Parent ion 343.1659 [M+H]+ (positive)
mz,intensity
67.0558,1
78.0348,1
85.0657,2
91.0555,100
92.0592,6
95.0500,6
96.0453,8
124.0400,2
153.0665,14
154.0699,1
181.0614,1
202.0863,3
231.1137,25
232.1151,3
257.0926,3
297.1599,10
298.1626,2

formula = C19H22N2O4
fragments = 231.1137 C13H15N2O2+, 153.0665 C7H9N2O2+, 91.0555 C7H7+
rdbe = 10
smiles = C1CCC1(CO)C(=O)N1CC2C(=O)N(Cc3ccccc3)C(=O)C2C1
instrument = Bruker timsTOF Pro 2
collision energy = 40 eV
ccs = 171.6
